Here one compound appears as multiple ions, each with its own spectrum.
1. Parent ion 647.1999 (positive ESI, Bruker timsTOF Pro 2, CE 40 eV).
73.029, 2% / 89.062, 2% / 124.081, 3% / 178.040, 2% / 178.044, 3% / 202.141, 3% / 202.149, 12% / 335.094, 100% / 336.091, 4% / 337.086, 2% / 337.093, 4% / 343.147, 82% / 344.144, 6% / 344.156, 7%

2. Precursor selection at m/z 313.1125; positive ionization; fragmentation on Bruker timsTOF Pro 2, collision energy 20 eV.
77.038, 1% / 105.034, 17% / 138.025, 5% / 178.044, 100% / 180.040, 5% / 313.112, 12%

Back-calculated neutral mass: 312.1053 from 647.1999 as [2M+Na]+, 312.1052 from 313.1125 as [M+H]+.
- What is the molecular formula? C16H16N4OS
- Label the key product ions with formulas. from the [2M+Na]+ precursor, 335.094 C16H16N4NaOS+
- Can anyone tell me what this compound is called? N-methyl-N-{[4-(1-methyl-1H-pyrazol-4-yl)-1,3-thiazol-2-yl]methyl}benzamide
- SMILES: CN(Cc1nc(-c2cnn(C)c2)cs1)C(=O)c1ccccc1
